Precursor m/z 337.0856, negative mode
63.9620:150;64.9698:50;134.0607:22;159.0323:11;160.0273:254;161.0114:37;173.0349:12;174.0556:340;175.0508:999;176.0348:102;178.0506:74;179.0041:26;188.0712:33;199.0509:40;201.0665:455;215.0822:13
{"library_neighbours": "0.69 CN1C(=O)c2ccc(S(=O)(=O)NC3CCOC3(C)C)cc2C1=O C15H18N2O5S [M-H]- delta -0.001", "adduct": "[M-H]-", "formula": "C15H18N2O5S", "fragments": "64.9698 HO2S-, 63.9620 O2S-", "smiles": "C1CC(O)CCC1NS(=O)(=O)c1ccc2c(c1)C(=O)N(C)C2=O", "instrument": "Orbitrap ID-X", "collision_energy": "NCE 60%"}
